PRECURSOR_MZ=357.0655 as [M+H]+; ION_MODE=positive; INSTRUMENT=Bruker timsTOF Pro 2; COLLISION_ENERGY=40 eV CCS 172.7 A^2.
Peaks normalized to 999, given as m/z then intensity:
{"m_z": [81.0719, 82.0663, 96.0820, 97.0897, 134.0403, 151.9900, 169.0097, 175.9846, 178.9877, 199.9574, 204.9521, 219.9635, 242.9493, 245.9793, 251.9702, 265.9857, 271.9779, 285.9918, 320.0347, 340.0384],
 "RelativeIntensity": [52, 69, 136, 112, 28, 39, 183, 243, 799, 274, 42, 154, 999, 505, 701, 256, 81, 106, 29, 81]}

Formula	C13H16ClF3N2O2S
Smiles	CC1CC(N)CCN1S(=O)(=O)c1ccc(Cl)cc1C(F)(F)F
